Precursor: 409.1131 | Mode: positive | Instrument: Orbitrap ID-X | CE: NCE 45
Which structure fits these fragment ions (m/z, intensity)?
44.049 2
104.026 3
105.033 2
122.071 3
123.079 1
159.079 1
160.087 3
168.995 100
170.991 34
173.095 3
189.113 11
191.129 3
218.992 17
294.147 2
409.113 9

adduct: [M+H]+
neutral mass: 408.1068
precursor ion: C18H19F2N4O3S+
fragments: 218.992 C8H5F2O3S+, 170.991 C7H4FO2S+, 168.995 C7H5O3S+
diagnostic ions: 105.033 = benzoyl
formula: C18H18F2N4O3S
rdbe: 11
groups: amide, sulfone, benzene ring, pyrrolidine
smiles: O=C(c1ccccc1S(=O)(=O)C(F)F)N1CC2CN(c3cnccn3)CC2C1
